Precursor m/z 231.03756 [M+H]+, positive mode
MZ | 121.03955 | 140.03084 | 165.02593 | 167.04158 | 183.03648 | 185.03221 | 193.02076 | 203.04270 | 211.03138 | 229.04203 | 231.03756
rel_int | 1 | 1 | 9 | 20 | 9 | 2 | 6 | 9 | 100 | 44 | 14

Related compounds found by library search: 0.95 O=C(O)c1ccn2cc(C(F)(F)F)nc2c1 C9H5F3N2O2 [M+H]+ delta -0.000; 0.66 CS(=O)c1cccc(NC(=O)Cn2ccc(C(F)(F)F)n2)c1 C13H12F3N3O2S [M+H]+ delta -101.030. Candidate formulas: C9H5F3N2O2 (-0.1 ppm), C7H16ClO2PS (+2.5 ppm), C6H12ClFN2O2S (+4.7 ppm); 13 CHNOPSFCl formulas within 5 ppm. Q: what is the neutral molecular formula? C9H5F3N2O2. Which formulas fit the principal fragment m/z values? 211.03138 C9H5F2N2O2+; 203.04270 C8H6F3N2O+; 183.03648 C8H5F2N2O+; 167.04158 C8H5F2N2+; 165.02593 C8H3F2N2+. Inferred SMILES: O=C(O)c1ccc2nc(C(F)(F)F)cn2c1. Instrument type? Orbitrap ID-X. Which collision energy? NCE 45%.
